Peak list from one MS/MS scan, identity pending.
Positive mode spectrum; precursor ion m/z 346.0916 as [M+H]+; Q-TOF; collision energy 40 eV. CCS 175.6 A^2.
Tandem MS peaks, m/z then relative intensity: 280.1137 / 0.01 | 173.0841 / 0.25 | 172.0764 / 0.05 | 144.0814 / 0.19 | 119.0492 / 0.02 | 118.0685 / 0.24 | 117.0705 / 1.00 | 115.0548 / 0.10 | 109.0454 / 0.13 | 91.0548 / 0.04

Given [M+H]+, one obtains M = 346.0916 - 1.0073 = 345.0843 Da.
Taking C18H16FNO3S from the 83 candidates at 10 ppm (+2.4 ppm error, RDBE 11).
Top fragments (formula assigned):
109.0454 C7H6F+, loss of C11H11NO3S; fluorobenzyl
91.0548 C7H7+, loss of C11H10FNO3S; benzyl/tropylium
Putative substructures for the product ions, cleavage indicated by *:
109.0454 *Cc1cccc(F)c1
91.0548 *c1ccc(C)cc1
Match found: C18H16FNO3S / Cc1ccc(-c2nc(CS(=O)(=O)Cc3cccc(F)c3)co2)cc1
Other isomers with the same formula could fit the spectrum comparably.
